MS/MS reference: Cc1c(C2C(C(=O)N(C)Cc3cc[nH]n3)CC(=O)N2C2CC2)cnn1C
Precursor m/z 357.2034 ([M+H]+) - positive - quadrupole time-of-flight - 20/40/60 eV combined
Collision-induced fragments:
idx	Ion m/z	Relative intensity
1	112.0872	0.26
2	133.0762	0.21
3	135.0922	0.20
4	150.0556	0.31
5	161.0715	0.24
6	164.1187	0.27
7	218.1288	0.21
8	246.1242	1.00
